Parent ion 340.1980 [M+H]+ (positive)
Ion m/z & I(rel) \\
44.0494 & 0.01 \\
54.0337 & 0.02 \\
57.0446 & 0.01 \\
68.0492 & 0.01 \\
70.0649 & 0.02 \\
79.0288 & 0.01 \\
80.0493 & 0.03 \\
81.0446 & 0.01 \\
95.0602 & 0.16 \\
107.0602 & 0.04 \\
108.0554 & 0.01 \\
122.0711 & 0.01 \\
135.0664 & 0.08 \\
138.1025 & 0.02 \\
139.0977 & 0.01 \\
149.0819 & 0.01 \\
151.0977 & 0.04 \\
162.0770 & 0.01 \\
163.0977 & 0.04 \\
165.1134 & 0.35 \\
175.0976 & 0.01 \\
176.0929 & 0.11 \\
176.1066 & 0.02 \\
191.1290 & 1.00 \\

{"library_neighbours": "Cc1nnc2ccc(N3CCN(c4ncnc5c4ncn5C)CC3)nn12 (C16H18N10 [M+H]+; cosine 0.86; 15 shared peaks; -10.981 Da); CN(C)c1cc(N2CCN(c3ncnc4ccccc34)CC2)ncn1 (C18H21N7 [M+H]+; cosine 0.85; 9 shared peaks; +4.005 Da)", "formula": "C16H21N9", "fragments": "191.1290 C10H15N4+, 176.0929 C8H10N5+, 165.1134 C8H13N4+, 151.0977 C7H11N4+, 135.0664 C6H7N4+", "groups": "piperazine, pyrimidine", "smiles": "Cc1nnc2ccc(N3CCN(c4cc(N(C)C)ncn4)CC3)nn12", "instrument": "Orbitrap ID-X", "collision_energy": "NCE 60%"}
